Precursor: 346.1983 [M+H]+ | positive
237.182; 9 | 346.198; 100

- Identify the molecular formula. C16H23N7O2
- Major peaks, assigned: 237.182 C11H21N6+
- Which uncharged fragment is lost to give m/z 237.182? C5H3NO2
- Elucidated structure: Cc1oncc1C(=O)NCc1nc(N(C)C)nc(N2CCCCC2)n1
- Instrument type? Orbitrap ID-X
- CE: NCE 20
